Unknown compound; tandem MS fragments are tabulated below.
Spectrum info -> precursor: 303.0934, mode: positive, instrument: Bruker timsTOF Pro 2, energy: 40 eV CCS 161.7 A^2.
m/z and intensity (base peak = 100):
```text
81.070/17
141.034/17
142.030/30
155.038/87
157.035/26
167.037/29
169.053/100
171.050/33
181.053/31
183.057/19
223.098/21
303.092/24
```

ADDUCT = [M+H]+
FORMULA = C13H19ClN2O2S
SMILES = Cc1ccnc(N2CCCC(CS(C)(=O)=O)C2)c1Cl
